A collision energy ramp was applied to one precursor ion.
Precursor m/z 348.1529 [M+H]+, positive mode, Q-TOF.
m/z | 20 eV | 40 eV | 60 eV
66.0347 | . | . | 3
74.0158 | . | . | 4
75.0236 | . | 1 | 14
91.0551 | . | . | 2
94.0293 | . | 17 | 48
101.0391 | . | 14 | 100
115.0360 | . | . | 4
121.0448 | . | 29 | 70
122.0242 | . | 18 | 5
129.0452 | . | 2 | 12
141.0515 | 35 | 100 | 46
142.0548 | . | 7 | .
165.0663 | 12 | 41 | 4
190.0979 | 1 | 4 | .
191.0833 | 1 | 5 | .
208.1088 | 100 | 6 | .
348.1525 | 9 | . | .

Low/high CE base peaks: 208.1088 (C10H14N3O2+) / 101.0391 (C8H5+).
{"formula": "C18H19F2N3O2", "smiles": "CC(c1ccc(F)cc1F)N1CCN(C(=O)c2cccc(=O)[nH]2)CC1"}
